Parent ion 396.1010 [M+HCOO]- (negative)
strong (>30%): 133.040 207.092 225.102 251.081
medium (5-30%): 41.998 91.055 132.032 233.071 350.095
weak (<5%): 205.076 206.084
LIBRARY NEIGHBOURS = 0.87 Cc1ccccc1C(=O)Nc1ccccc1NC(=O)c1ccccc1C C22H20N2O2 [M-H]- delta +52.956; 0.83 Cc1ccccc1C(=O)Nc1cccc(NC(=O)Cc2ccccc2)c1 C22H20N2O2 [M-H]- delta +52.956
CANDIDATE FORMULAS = C11H16ClF2N7O2 (+1.7 ppm), C9H12F3N9O3 (+3.6 ppm), C19H17N3O2S (-3.8 ppm); 52 CHNOPSFCl formulas within 5 ppm
FORMULA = C19H17N3O2S
FRAGMENTS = 350.095 C19H16N3O2S-, 251.081 C15H11N2O2-, 233.071 C15H9N2O-, 225.102 C14H13N2O-, 207.092 C14H11N2-, 133.040 C7H5N2O-, 91.055 C7H7-, 41.998 CNO-
NEUTRAL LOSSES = CH2O2 (formic acid from the adduct) to 350.095
SMILES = Cc1ccccc1C(=O)Nc1ccccc1NC(=O)Nc1cccs1
INSTRUMENT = Orbitrap ID-X, MSn scans merged into one pseudo-MS2
COLLISION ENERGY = stepped or merged NCE 15/20/40/60
